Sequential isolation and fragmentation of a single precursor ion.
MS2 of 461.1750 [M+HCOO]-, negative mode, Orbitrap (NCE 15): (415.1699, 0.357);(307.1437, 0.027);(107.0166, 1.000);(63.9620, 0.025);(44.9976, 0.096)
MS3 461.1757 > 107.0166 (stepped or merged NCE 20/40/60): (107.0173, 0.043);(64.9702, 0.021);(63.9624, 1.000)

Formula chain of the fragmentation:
C23H29N2O6S- -(C20H22N2O4)-> C3H7O2S-
FORMULA: C22H28N2O4S
SMILES: CCCS(=O)(=O)N1CCCc2cc(NC(=O)Cc3ccc(OCC)cc3)ccc21
